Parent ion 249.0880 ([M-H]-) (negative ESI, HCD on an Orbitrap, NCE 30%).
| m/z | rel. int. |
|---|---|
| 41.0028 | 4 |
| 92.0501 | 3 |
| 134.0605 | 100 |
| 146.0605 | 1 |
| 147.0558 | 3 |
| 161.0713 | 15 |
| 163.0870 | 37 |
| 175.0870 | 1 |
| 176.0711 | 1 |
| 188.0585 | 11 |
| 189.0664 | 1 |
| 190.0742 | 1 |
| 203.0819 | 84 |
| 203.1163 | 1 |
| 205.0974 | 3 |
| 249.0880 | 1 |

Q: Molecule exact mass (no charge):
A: 250.0954
Q: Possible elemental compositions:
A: C12H14N2O4 (-0.3 ppm), C12H20ClFS (-2.2 ppm), C7H15ClN6O2 (+3.1 ppm), C7H14F4N2O3 (+4.9 ppm), C9H15FN2O5 (-4.9 ppm); 6 CHNOPSFCl formulas within 5 ppm
Q: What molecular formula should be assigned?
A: C12H14N2O4
Q: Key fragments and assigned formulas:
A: 205.0974 C11H13N2O2-; 203.0819 C11H11N2O2-; 188.0585 C10H8N2O2-; 163.0870 C9H11N2O-; 161.0713 C9H9N2O-; 147.0558 C8H7N2O-; 134.0605 C8H8NO-; 41.0028 C2HO-
Q: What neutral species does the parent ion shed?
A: CO2 (carbon dioxide) to 205.0974; CH2O2 (formic acid (or H2O + CO)) to 203.0819
Q: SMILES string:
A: CC(=O)Nc1ccc(C(=O)N(C)CC(=O)O)cc1
